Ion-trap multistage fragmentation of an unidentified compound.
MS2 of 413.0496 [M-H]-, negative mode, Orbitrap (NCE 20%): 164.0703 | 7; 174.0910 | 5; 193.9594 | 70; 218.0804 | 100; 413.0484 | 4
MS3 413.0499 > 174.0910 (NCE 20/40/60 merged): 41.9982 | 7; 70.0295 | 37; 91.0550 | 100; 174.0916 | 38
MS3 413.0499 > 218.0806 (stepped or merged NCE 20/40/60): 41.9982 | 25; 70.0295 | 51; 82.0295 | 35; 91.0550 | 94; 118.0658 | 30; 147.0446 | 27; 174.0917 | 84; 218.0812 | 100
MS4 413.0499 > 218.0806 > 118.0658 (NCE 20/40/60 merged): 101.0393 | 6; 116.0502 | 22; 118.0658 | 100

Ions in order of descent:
C20H18BrN2O3- -(C8H6BrN)-> C12H12NO3- -(C4H4O3)-> C8H8N-
Formula: C20H19BrN2O3
Smiles: O=C(CCn1ccc2cc(Br)ccc21)NC(Cc1ccccc1)C(=O)O
